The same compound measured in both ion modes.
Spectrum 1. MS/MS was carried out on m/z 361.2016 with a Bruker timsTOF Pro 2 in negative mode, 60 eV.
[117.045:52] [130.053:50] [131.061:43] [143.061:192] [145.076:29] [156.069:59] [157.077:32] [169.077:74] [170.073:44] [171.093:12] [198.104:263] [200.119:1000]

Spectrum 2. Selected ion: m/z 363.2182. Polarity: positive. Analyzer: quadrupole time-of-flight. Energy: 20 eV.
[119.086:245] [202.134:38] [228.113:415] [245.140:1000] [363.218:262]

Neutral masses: 362.2089 from 361.2016 as [M-H]-, 362.2109 from 363.2182 as [M+H]+.
formula	C22H26N4O
fragments	from the [M+H]+ precursor, 245.140 C13H17N4O+, 228.113 C13H14N3O+, 202.134 C12H16N3+, 119.086 C9H11+
smiles	Cc1ccccc1C(C)NC(=O)N1CCC(c2nc3ccccc3[nH]2)CC1
